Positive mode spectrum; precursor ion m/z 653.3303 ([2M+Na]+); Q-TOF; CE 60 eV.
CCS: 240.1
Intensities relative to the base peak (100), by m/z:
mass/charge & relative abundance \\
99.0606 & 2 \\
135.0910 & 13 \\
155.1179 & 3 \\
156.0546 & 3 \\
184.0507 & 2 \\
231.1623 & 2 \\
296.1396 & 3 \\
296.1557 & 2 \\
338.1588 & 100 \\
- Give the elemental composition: C16H21N5O2
- Main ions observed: 338.1588 C16H21N5NaO2+, 155.1179 C8H15N2O+, 135.0910 C8H11N2+
- Which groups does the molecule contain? lactam; tertiary amine; pyridine
- Connectivity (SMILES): c1(C)ccnc(-c2noc(CN3CCNC(=O)CC3(C)C)n2)c1
